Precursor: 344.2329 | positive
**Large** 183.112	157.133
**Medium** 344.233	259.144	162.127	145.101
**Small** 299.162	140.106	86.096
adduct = [M+H]+
formula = C20H29N3O2
smiles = O=C(NCCC(=O)N1CCCCC1)NCC1CCCc2ccccc21
instrument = Orbitrap ID-X
collision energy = 20% (normalized)
